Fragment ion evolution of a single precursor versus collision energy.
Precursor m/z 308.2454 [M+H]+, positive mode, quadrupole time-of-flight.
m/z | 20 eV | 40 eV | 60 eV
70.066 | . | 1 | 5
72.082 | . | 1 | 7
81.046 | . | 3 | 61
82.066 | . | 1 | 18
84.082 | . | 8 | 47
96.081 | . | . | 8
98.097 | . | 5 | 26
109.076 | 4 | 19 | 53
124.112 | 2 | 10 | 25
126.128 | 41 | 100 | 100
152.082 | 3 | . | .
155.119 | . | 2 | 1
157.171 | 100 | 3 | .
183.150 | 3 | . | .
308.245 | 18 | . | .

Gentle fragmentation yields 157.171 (C9H21N2+) as the main ion, while stronger fragmentation makes 126.128 (C8H16N+) the main ion.
FORMULA	C16H29N5O
SMILES	CCCN1CCC(N(C)C(=O)NCc2ccn(CC)n2)CC1
NAME	3-[(1-ethyl-1H-pyrazol-3-yl)methyl]-1-methyl-1-(1-propylpiperidin-4-yl)urea
